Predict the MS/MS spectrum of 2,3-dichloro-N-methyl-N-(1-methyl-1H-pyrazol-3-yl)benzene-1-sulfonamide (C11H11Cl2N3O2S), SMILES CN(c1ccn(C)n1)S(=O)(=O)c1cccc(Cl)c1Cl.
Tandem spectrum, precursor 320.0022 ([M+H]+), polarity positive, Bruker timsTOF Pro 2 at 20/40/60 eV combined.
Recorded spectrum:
{"peaks": [[81.046, 12, "C4H5N2+"], [82.053, 8, "C4H6N2+"], [83.061, 16, "C4H7N2+"], [93.045, 3, "C5H5N2+"], [95.061, 6, "C5H7N2+"], [96.057, 7, "C4H6N3+"], [110.072, 100, "C5H8N3+"], [111.079, 60], [320.003, 78, "C11H12Cl2N3O2S+"]]}
